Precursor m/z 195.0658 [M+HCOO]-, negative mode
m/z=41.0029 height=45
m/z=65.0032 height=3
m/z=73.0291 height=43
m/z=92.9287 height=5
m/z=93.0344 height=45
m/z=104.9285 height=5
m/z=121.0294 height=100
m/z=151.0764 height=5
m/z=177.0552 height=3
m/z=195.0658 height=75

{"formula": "C9H10O2", "fragments": "151.0764 C9H11O2-; 121.0294 C7H5O2-; 93.0344 C6H5O-", "class": "Phenols / Benzenediols", "np_class": "Shikimates and Phenylpropanoids / Phenylpropanoids (C6-C3) / Cinnamic acids and derivatives", "groups": "phenol, benzene ring", "name": "4-Allylpyrocatechol", "smiles": "C=CCc1ccc(O)c(O)c1", "reported_from": "Piper betle, Dracaena draco, Dracaena cambodiana, Piper retrofractum", "instrument": "Orbitrap ID-X, MSn scans merged into one pseudo-MS2", "collision_energy": "stepped or merged NCE 20/30/40/60"}
